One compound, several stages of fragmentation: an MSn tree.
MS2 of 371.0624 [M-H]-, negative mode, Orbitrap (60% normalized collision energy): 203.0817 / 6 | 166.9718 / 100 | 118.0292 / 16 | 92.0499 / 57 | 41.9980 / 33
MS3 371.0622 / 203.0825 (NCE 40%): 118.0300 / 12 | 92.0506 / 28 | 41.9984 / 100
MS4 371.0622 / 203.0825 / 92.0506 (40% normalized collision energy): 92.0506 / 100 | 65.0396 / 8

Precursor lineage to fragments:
C19H16ClN2O2S-, minus C8H5ClS gives C11H11N2O2-, minus C5H5NO2 gives C6H6N-
{"formula": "C19H17ClN2O2S", "smiles": "CC(C)NC(=O)c1cccc(NC(=O)c2sc3ccccc3c2Cl)c1"}
